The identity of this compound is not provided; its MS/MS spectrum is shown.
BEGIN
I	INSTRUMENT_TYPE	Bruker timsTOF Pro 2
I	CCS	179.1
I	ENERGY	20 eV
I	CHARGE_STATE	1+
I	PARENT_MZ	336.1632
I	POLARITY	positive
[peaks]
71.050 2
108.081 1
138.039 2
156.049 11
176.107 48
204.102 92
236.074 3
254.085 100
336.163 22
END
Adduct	[M+H]+
Formula	C18H25NO3S
Smiles	O=C(Nc1cccc(CS(=O)C2CCCCC2)c1)C1CCCO1
Name	N-{3-[(cyclohexanesulfinyl)methyl]phenyl}oxolane-2-carboxamide
